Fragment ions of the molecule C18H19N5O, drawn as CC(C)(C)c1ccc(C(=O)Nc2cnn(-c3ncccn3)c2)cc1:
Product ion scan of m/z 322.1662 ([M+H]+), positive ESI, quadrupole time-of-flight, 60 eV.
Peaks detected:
30-100%: [91.0548, 105.0704, 117.0706 [C9H9+], 118.0782 [C9H10+], 146.0734, 161.0975 [C11H13O+]]
5-30%: [77.0388 [C6H5+], 79.0546 [C6H7+], 90.0466, 103.0547, 115.0544 [C9H7+], 131.0497, 131.0871 [C10H11+], 133.1020 [C10H13+], 145.0654 [C10H9O+]]
0-5%: [93.0708]
